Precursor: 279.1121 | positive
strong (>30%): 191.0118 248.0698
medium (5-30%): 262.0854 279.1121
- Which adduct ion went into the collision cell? [M+H]+
- Neutral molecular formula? C12H14F4N2O
- PRECURSOR_FORMULA: C12H15F4N2O+
- Peak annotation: 262.0854 C12H12F4NO+, 248.0698 C11H10F4NO+, 191.0118 C8H3F4O+
- How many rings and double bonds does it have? 5
- Output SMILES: CC(CN)N(C)C(=O)c1cc(F)cc(C(F)(F)F)c1
- MS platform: Bruker timsTOF Pro 2
- Which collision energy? 20 eV
- Collision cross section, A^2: 163.8
